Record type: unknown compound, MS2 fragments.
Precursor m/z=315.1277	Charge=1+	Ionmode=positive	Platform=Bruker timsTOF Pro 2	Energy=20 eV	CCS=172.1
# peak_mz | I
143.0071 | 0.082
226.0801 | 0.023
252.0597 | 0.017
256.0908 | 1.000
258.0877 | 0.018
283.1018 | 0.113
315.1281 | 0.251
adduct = [M+H]+
formula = C15H20ClFN2O2
groups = amide, methoxy, tertiary amine, benzene ring, pyrrolidine, aryl fluoride, aryl chloride
name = 1-[(3-chloro-4-fluorophenyl)methyl]-2-(methoxymethyl)-N-methylpyrrolidine-2-carboxamide
smiles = CNC(=O)C1(COC)CCCN1Cc1ccc(F)c(Cl)c1
